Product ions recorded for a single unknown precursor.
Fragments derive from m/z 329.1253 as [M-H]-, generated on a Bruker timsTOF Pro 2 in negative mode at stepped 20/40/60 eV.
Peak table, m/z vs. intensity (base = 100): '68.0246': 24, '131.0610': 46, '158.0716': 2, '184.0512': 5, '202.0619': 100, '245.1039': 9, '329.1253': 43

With [M-H]- as the ion type, we get M = 329.1253 + 1.0073 = 330.1326.
Formula: C16H18N4O4, -0.7 ppm, RDBE 10 (one of 54 candidates at 10 ppm).
Explained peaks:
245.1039 C12H13N4O2-, loss of C4H4O2
184.0512 C10H6N3O-, loss of C6H11NO3
68.0246 C2H2N3-, loss of C14H15NO4
Substructure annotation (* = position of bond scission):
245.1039 *OCCN(*)C(=O)c1ccccc1Cn1cncn1
184.0512 *C(=O)c1ccccc1Cn1cncn1
68.0246 *n1cncn1
Taken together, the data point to 2-(4-{2-[(1H-1,2,4-triazol-1-yl)methyl]benzoyl}morpholin-2-yl)acetic acid (C16H18N4O4; O=C(O)CC1CN(C(=O)c2ccccc2Cn2cncn2)CCO1).
